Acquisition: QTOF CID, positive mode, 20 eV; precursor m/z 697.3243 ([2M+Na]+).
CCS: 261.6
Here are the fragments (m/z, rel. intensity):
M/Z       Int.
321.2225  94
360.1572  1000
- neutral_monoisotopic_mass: 337.1689
- Give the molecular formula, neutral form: C18H24FNO4
